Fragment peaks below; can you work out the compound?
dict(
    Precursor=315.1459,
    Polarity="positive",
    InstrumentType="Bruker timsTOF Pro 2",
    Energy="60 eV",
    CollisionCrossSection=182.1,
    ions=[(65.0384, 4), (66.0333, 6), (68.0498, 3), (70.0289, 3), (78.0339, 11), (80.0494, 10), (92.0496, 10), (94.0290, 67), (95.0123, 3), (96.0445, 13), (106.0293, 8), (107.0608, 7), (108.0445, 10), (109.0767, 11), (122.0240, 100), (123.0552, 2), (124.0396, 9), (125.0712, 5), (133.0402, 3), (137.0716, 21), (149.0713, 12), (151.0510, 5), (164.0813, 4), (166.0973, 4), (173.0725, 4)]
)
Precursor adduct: [M+H]+
From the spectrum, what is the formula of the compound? C16H18N4O3
Groups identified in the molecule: amide, pyridine, pyrimidine
Write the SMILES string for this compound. CCOc1ccc(C(=O)N2CCc3c(ncn(C)c3=O)C2)cn1
